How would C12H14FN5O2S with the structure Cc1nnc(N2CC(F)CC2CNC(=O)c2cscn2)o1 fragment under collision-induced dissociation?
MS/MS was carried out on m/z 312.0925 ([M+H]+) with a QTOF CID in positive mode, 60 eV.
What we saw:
80.0502:64 82.0659:43[C5H8N+] 83.0248:115 83.9909:239 102.0721:54[C5H9FN+] 108.0448:34[C6H6NO+] 111.0016:23[C4H3N2S+] 111.9856:999[C4H2NOS+] 136.0875:25
Ion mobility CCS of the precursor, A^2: 167.8
